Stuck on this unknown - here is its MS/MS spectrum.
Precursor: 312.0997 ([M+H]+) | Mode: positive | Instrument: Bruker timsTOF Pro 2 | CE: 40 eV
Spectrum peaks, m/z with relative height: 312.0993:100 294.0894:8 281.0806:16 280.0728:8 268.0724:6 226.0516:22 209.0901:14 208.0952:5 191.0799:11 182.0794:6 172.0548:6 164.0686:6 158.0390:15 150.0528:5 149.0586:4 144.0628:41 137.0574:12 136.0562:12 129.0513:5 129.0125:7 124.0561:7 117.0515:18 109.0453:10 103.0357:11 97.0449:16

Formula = C11H16F3N3O2S
Smiles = COCc1nnc(N2CCC(CO)(C(F)(F)F)CC2)s1
